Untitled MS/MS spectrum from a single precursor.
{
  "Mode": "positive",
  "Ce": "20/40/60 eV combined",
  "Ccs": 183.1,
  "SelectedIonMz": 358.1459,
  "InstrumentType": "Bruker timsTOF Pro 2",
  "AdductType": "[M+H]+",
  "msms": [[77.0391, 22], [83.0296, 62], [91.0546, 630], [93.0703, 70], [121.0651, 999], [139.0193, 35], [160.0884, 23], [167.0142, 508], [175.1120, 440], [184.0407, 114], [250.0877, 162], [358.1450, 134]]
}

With [M+H]+ as the ion type, we get M = 358.1459 - 1.0073 = 357.1386.
formula_candidates=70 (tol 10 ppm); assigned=C20H20FNO4; error=+2.8 ppm; rdbe=11
With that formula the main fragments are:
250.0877 C13H13FNO3+, loss of C7H8O
184.0407 C8H7FNO3+, loss of C12H14O
175.1120 C12H15O+, loss of C8H6FNO3
167.0142 C8H4FO3+, loss of C12H17NO
139.0193 C7H4FO2+, loss of C13H17NO2
121.0651 C8H9O+, loss of C12H12FNO3
93.0703 C7H9+, loss of C13H12FNO4
91.0546 C7H7+, loss of C13H14FNO4
Fragment-to-structure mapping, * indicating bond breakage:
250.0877 *C1(CNC(=O)c2ccc(C(=O)O)cc2F)CCC1
184.0407 *NC(=O)c1ccc(C(=O)O)cc1F
175.1120 *CC1(c2ccccc2OC)CCC1
167.0142 *C(=O)c1ccc(C(=O)O)cc1F
Answer: 3-fluoro-4-({[1-(2-methoxyphenyl)cyclobutyl]methyl}carbamoyl)benzoic acid; C20H20FNO4; O=C(O)c1ccc(C(=O)NCC2(c3ccccc3OC)CCC2)c(F)c1
